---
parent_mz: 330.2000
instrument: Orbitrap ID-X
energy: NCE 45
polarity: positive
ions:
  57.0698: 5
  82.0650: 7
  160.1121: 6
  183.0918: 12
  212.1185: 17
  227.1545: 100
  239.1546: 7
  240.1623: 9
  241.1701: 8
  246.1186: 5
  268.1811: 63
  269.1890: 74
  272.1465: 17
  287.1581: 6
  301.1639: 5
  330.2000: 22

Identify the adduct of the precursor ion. [M+H]+. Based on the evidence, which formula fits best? C19H27N3S. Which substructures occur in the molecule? secondary amine, thioether, benzene ring, piperidine. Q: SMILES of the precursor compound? CCSC1=NC2(CCNCC2)N=C1c1ccc(C(C)(C)C)cc1.
